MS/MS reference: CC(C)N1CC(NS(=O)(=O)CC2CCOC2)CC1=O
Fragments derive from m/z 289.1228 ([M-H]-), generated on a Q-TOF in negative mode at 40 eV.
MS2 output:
major (> 30 %): [186.047, 164.039, 142.992, 79.982]
moderate (5–30 %): [289.122, 205.065, 149.028, 78.973]
CCS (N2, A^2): 171.2
